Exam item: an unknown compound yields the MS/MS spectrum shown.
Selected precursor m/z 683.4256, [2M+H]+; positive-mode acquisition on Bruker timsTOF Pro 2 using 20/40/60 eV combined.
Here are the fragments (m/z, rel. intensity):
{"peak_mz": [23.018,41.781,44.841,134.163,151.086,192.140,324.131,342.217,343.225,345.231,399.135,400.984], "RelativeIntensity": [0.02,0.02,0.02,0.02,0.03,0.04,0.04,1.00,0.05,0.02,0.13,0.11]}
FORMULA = C20H27N3O2
SMILES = CN(C)C(=O)c1ccc(CN2CCCC(CO)(c3ccccc3)C2)[nH]1
